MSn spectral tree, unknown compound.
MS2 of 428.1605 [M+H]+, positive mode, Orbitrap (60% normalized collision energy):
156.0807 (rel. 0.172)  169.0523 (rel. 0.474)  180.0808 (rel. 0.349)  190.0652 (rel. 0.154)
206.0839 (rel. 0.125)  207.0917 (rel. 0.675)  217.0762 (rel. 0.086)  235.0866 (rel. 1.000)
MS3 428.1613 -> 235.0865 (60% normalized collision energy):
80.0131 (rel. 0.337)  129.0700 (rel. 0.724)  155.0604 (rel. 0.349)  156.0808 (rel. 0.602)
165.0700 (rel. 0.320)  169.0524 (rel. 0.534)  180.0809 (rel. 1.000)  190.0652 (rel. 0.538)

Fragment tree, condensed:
C25H22N3O4+ -(C10H11NO3)-> C15H11N2O+
formula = C25H21N3O4
smiles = O=C(Cn1nc(-c2cccc3ccccc23)ccc1=O)NC(Cc1ccccc1)C(=O)O
